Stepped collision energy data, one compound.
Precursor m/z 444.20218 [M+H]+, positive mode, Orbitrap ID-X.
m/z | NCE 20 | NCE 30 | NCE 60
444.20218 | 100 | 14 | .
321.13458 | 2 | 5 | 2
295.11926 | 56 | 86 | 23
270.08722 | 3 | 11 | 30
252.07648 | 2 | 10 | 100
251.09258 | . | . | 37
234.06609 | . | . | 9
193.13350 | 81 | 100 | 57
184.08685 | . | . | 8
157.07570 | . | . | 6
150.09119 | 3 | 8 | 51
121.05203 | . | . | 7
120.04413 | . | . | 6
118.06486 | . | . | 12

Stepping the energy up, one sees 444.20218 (C25H26N5O3+) lose its lead to 252.07648 (C14H10N3O2+).
fragments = 295.11926 C16H15N4O2+, 252.07648 C14H10N3O2+, 251.09258 C14H11N4O+, 193.13350 C11H17N2O+, 150.09119 C9H12NO+, 118.06486 C8H8N+
formula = C25H25N5O3
smiles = COc1ccccc1N1CCN(C(=O)c2c[nH]c3c(c(C)nn3-c3ccccc3)c2=O)CC1
